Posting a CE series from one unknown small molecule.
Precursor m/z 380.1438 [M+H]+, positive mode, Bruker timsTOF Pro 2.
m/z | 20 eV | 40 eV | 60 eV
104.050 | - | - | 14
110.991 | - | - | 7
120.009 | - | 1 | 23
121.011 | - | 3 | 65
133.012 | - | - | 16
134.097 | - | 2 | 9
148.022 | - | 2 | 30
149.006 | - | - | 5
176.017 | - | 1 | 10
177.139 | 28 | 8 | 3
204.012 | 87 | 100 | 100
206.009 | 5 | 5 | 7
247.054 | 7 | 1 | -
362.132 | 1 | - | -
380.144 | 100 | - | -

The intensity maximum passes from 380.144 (C21H22N3O2S+) at low energy to 204.012 (C10H6NO2S+) at high energy.
Assign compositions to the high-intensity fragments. 204.012 C10H6NO2S+, 177.139 C11H17N2+, 148.022 C8H6NS+, 120.009 C6H2NO2+, 104.050 C7H6N+. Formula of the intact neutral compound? C21H21N3O2S. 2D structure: Cc1cccc(N2CCN(C(=O)c3ccc(-c4cccs4)[nH]c3=O)CC2)c1.
